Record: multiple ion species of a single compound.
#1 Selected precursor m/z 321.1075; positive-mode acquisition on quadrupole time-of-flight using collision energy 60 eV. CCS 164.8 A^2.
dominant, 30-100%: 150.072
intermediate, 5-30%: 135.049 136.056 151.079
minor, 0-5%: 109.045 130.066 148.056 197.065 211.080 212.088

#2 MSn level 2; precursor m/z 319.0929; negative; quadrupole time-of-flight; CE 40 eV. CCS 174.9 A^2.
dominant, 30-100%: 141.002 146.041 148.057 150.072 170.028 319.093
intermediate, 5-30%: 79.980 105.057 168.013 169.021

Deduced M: 320.1002 from 321.1075 as [M+H]+, 320.1002 from 319.0929 as [M-H]-.
Formula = C16H17FN2O2S
Fragments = from the [M+H]+ precursor, 212.088 C14H11FN+, 150.072 C9H9FN+, 136.056 C8H7FN+, 130.066 C9H8N+, 109.045 C7H6F+
Smiles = NS(=O)(=O)c1ccccc1CN1CCCc2cc(F)ccc21
